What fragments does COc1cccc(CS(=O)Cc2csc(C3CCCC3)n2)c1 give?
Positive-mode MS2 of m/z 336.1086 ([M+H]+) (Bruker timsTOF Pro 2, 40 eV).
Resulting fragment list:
Big peaks [above 30% of base peak]: m/z 167.077 [C9H13NS+], 166.069 [C9H12NS+]
Mid-size peaks [5-30%]: m/z 121.065 [C8H9O+], 70.995, 169.074
Small peaks [below 5%]: m/z 96.081, 91.055 [C7H7+]
CCS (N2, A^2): 171.6
